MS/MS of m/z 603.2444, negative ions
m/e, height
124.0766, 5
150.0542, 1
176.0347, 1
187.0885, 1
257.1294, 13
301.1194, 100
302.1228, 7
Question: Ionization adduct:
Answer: [2M-H]-
Question: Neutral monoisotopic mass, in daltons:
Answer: 302.1267
Question: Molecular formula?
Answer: C16H18N2O4
Question: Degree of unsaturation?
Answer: 9
Question: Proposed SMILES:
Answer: Cc1ccc(C(=O)O)cc1NC(=O)c1nc(C(C)C)oc1C
Question: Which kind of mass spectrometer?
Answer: Bruker timsTOF Pro 2
Question: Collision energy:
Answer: 40 eV
